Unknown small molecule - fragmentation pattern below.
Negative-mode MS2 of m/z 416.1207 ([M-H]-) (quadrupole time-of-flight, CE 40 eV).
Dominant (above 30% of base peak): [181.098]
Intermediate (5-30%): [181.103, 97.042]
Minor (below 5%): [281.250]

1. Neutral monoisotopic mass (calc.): 417.1278
2. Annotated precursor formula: C21H23ClN3O2S-
3. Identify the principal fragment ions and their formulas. 181.098 C9H13N2O2-, 97.042 C4H5N2O-
4. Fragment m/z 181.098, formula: C9H13N2O2-
5. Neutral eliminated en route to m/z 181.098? C12H10ClNS
6. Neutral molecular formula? C21H24ClN3O2S
7. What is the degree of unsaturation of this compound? 11
8. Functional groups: urea, benzene ring, thiazole, aryl chloride, alkyne
9. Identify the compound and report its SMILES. C#CCN(CC1CCCO1)C(=O)NC(C)c1sc(-c2ccc(Cl)cc2)nc1C
